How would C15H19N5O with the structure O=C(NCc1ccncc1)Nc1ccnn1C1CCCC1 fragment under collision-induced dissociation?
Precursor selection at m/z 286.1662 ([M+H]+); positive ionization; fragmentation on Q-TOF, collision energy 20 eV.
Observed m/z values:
**big peaks** 135.0557 [C7H7N2O+]	152.1187 [C8H14N3+]	218.1042 [C10H12N5O+]	286.1667 [C15H20N5O+]
**mid-size peaks** 84.0558 [C3H6N3+]
**small peaks** 109.0766 [C6H9N2+]
